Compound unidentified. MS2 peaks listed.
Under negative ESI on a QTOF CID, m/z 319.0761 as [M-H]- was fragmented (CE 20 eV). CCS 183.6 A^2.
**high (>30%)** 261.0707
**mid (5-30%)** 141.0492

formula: C15H16N2O4S
smiles: CCN(C(=O)c1ccc(OCC(=O)O)cc1)c1nc(C)cs1
